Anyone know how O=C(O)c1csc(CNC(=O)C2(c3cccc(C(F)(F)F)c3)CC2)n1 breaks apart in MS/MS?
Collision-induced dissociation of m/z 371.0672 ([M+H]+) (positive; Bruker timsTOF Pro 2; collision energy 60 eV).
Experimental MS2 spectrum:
165.0516[999]
145.0453[346]
116.0625[342]
164.0439[235]
115.0546[151]
185.0576[142]
183.0419[73]
159.0418[53]
